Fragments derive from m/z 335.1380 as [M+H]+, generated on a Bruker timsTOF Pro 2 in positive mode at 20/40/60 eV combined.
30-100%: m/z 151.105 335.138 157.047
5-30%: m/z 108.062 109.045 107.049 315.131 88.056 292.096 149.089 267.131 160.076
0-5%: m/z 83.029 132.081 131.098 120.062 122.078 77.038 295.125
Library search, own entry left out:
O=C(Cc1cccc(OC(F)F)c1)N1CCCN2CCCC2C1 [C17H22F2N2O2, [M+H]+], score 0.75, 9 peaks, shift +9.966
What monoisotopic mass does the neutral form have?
334.1304
Formula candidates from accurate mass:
C15H18F4N2O2 (+0.8 ppm), C14H23ClN2O5 (+3.5 ppm), C14H26Cl2F2O2 (+8.8 ppm); 64 CHNOPSFCl formulas within 10 ppm
Neutral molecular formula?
C15H18F4N2O2
Compound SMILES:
O=C(Cc1cccc(OC(F)F)c1)N1CCN(CC(F)F)CC1
